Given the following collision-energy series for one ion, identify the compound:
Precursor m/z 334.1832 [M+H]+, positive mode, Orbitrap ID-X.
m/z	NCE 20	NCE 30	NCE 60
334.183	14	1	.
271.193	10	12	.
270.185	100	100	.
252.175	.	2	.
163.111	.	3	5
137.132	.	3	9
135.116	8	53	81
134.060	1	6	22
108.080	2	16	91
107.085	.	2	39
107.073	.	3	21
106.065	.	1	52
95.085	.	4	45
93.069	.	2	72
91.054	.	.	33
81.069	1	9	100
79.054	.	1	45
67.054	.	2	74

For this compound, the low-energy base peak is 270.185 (C18H24NO+) and the high-energy base peak is 81.069 (C6H9+).
FRAGMENTS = 271.193 C18H25NO+; 270.185 C18H24NO+; 135.116 C10H15+; 134.060 C8H8NO+; 108.080 C7H10N+; 107.085 C8H11+; 107.073 C7H9N+; 106.065 C7H8N+
FORMULA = C19H27NO2S
SMILES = C[S+]([O-])Cc1cccc(NC(=O)C2CCC3CCCCC3C2)c1
